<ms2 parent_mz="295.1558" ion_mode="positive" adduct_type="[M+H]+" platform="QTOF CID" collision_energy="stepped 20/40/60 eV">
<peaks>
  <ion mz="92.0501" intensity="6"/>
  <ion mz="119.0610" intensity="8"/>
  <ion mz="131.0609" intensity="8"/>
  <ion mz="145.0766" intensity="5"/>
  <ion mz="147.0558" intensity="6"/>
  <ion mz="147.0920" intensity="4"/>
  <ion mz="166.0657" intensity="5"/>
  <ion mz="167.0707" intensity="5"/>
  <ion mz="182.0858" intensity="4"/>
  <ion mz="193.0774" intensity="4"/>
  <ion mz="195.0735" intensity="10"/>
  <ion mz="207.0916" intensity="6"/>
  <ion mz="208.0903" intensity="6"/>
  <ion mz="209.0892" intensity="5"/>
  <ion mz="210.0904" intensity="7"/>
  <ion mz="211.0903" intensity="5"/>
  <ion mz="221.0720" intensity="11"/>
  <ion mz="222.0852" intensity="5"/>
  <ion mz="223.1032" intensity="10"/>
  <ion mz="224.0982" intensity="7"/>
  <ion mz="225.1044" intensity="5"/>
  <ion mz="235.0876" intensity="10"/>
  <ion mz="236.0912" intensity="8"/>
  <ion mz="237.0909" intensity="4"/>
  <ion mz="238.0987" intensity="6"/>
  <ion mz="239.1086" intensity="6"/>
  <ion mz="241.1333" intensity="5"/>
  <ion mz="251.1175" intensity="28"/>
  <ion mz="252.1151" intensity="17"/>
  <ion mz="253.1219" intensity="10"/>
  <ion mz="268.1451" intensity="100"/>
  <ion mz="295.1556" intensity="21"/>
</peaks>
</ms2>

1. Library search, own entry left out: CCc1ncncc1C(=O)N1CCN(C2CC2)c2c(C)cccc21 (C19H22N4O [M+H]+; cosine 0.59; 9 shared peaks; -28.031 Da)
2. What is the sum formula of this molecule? C17H18N4O
3. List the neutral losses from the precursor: CHN (hydrogen cyanide) to 268.1451
4. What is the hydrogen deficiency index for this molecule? 11
5. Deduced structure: CN1CCN(C(=O)c2cncnc2C2CC2)c2ccccc21
6. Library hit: 1-(4-cyclopropylpyrimidine-5-carbonyl)-4-methyl-1,2,3,4-tetrahydroquinoxaline
